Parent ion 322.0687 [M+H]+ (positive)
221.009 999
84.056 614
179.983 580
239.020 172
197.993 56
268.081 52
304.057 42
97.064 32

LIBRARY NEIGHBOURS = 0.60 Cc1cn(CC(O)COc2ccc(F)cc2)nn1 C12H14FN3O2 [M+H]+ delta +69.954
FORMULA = C11H11ClF3N5O
SMILES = Cn1cnnc1C(CO)Nc1ncc(C(F)(F)F)cc1Cl
INSTRUMENT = Bruker timsTOF Pro 2
COLLISION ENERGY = 40 eV
